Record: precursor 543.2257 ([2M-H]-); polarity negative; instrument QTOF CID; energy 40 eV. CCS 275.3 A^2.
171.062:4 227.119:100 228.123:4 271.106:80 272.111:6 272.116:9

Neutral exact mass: 272.1161. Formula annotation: C15H16N2O3. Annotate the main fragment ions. 227.119 C14H15N2O-. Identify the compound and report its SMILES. O=C(O)CC1CCCN1C(=O)c1ccc2[nH]ccc2c1. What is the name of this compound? 2-[1-(1H-indole-5-carbonyl)pyrrolidin-2-yl]acetic acid.
